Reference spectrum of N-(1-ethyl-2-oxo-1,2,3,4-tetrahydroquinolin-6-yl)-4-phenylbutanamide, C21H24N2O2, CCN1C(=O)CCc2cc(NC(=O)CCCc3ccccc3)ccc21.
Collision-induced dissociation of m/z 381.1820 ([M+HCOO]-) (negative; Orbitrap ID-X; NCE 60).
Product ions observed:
tall, > 30 %: 44.998, 160.063, 189.102. medium, 5–30 %: 187.050. short, ≤ 5 %: 41.003, 335.176.
